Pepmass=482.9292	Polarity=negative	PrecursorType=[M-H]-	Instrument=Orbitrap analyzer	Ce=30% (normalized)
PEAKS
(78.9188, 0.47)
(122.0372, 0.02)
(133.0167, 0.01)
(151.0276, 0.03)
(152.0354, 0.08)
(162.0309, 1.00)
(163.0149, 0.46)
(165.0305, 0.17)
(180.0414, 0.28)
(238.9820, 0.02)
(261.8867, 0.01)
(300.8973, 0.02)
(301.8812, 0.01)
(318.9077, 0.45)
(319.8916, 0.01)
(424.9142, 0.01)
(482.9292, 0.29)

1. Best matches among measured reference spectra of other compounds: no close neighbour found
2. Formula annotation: C16H14Br2N4O4
3. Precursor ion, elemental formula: C16H13Br2N4O4-
4. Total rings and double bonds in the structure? 11
5. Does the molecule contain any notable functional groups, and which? amide, phenol, aniline nitrogen, nitro, benzene ring, aryl bromide
6. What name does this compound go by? L67
7. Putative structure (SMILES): Cc1c(Br)cc(NCC(=O)NN=Cc2cc([N+](=O)[O-])ccc2O)cc1Br
